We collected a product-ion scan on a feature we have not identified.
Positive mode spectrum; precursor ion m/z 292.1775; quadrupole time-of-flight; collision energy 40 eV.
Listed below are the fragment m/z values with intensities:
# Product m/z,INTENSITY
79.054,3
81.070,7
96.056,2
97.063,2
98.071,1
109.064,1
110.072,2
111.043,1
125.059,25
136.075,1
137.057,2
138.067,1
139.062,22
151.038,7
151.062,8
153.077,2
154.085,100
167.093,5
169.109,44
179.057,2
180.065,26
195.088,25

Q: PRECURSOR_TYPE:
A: [M+H]+
Q: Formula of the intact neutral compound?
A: C14H21N5O2
Q: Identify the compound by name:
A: 1-(cyclohex-3-en-1-yl)-3-[4-(dimethylamino)-6-methoxypyrimidin-5-yl]urea
Q: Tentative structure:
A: COc1ncnc(N(C)C)c1NC(=O)NC1CC=CCC1
